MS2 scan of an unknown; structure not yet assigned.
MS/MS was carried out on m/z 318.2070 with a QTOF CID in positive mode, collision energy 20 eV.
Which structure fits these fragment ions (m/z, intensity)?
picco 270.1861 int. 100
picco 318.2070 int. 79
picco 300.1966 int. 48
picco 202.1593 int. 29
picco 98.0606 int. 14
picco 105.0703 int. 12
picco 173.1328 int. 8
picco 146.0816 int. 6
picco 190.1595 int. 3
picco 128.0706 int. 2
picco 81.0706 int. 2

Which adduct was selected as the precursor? [M+H]+. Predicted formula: C19H27NO3. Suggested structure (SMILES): Cc1cccc(C2(CNC(=O)C3(O)CCOCC3)CCCC2)c1.
